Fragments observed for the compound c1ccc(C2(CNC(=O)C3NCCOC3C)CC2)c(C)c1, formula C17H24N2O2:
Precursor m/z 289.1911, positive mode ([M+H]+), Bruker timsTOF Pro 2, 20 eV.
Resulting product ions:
100.076 842 (C5H10NO+), 117.071 85 (C9H9+), 145.102 470 (C11H13+), 162.128 464 (C11H16N+), 289.191 999 (C17H25N2O2+)
CCS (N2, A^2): 164.2
